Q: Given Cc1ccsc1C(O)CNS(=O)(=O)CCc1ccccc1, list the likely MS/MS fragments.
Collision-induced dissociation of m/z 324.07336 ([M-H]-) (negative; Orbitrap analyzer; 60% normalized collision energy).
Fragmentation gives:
44.99795 2
48.97510 2
58.02961 5
63.96224 53
64.97006 35
70.99593 7
72.00894 7
75.98611 5
79.98104 3
97.01168 100
121.99181 3
141.00182 2
